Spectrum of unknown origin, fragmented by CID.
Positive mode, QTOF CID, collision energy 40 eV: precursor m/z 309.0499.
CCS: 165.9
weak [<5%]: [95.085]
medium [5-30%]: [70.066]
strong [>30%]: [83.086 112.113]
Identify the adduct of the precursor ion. [M+H]+
Lost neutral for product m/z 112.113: C4H4ClNO2S2
Based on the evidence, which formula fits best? C11H17ClN2O2S2
Number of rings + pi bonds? 4
Does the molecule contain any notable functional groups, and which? secondary amine; sulfonamide; piperidine; thiophene; aryl chloride
Structure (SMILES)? CC1(C)CNCCC1NS(=O)(=O)c1sccc1Cl
